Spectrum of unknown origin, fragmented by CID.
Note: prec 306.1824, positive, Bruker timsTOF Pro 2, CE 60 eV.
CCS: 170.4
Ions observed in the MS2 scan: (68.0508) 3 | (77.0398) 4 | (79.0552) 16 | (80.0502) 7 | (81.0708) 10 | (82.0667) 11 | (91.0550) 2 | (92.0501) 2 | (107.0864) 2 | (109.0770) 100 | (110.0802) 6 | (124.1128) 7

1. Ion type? [M+H]+
2. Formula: C16H23N3O3
3. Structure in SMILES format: O=C(O)C1CC2CCCCC2N1C(=O)Cn1nc(C)cc1C
4. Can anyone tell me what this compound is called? 1-[2-(3,5-dimethyl-1H-pyrazol-1-yl)acetyl]-octahydro-1H-indole-2-carboxylic acid
